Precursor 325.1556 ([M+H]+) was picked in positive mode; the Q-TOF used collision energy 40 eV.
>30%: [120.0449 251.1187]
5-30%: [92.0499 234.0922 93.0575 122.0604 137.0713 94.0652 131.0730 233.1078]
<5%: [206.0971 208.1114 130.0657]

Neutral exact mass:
324.1474
Which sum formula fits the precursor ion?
C19H21N2O3+
Which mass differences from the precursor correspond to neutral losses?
C3H6O2 (C3H6O2 (methyl acetate or propionic acid)) to 251.1187
Give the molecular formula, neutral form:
C19H20N2O3
Rings/DBs:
11
Propose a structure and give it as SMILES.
CCOC(=O)C1(NC(=O)c2ccc(C)nc2)Cc2ccccc2C1
Which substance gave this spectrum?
ethyl 2-(6-methylpyridine-3-amido)-2,3-dihydro-1H-indene-2-carboxylate
